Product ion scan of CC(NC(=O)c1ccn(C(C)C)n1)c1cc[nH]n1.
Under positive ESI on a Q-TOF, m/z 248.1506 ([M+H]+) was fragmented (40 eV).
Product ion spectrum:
137.072:53[C7H9N2O+] 95.061:100[C5H7N2+] 95.025:97[C4H3N2O+] 69.046:3[C3H5N2+] 68.050:7
